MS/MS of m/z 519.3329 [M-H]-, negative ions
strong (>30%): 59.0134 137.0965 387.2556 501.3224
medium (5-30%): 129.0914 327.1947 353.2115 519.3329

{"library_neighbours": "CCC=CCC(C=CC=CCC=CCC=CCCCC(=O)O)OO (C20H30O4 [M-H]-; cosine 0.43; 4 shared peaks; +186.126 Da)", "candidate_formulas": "C30H48O7 (+0.3 ppm), C29H46F2N4S (-1.8 ppm), C27H49FO8 (-1.9 ppm); 51 CHNOPSFCl formulas within 5 ppm", "formula": "C30H48O7", "precursor_ion": "C30H47O7-", "rdbe": "7", "class": "Steroids and steroid derivatives", "np_class": "Terpenoids / Triterpenoids", "smiles": "CC(C)(O)CCC(=O)C(C)(O)C1C(O)CC2(C)C3CC=C4C(CC(O)C(O)C4(C)C)C3(C)C(=O)CC12C", "name": "Cucurbitacin IIb", "main_family": "Cucurbitaceae", "instrument": "Orbitrap ID-X", "collision_energy": "merged NCE 20/30/60"}
